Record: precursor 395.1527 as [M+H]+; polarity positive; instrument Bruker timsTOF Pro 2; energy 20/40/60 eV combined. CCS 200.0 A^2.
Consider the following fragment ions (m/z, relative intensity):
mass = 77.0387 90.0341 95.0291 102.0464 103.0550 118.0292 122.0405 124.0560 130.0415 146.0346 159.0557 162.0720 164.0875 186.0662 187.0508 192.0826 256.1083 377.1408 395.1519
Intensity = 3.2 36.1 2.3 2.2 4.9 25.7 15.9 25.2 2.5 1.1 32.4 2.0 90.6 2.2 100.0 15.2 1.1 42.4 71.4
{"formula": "C21H19FN4O3", "smiles": "Cc1nnc(-c2cccc(C(=O)NC3CCCN(c4ccccc4F)C3=O)c2)o1"}
